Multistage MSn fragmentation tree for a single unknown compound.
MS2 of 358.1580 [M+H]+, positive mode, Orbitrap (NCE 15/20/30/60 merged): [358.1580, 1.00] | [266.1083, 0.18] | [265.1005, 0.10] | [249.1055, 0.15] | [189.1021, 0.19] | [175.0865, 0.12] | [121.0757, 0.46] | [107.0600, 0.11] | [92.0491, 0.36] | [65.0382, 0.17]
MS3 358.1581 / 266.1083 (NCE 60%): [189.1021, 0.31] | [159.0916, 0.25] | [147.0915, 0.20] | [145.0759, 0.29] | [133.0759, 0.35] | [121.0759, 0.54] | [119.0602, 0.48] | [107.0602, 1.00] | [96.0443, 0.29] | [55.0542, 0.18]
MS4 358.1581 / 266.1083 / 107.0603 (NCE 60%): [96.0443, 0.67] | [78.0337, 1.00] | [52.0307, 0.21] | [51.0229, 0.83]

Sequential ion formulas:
C19H24N3O2S+, minus C6H6N gives C13H18N2O2S+, minus C7H11O2S gives C6H7N2+
1. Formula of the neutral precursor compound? C19H23N3O2S
2. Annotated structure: O=S1(=Nc2ccccc2)CCC2(CC1)CN(c1ccccn1)CCO2
